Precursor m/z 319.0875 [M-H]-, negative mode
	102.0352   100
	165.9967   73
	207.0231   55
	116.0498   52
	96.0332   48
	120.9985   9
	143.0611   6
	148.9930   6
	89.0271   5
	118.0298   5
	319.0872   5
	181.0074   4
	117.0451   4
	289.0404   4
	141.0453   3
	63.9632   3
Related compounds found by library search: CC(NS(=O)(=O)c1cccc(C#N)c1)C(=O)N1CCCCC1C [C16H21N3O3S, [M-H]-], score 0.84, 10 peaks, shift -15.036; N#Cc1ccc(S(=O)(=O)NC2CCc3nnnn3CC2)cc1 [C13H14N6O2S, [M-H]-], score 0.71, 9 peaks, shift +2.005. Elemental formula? C14H16N4O3S. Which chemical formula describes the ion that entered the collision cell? C14H15N4O3S-. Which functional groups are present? methoxy; nitrile; sulfonamide; benzene ring; pyrazole. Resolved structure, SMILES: COc1cn(C)nc1C(C)NS(=O)(=O)c1cccc(C#N)c1. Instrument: Bruker timsTOF Pro 2. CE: 40 eV. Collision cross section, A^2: 169.0.
